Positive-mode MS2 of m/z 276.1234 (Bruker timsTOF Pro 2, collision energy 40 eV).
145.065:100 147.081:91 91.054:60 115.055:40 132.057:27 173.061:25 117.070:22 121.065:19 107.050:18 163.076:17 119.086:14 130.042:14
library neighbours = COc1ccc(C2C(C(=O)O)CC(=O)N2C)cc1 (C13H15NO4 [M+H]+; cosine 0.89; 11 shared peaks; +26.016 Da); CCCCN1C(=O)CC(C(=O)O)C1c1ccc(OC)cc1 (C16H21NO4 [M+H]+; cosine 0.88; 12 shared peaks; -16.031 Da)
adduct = [M+H]+
neutral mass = 275.1158
candidate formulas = C7H19ClFN5O3 (+0.3 ppm), C15H17NO4 (+1.3 ppm), C10H20F3NO2S (-2.0 ppm), C10H18ClN5O2 (+4.4 ppm), C9H19F2NO6 (-7.0 ppm); 17 CHNOPSFCl formulas within 10 ppm
formula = C15H17NO4
fragments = 173.061 C11H9O2+; 147.081 C10H11O+; 145.065 C10H9O+; 132.057 C9H8O+; 121.065 C8H9O+; 117.070 C9H9+; 115.055 C9H7+; 91.054 C7H7+
smiles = COc1ccc(C2C(C(=O)O)CC(=O)N2C2CC2)cc1
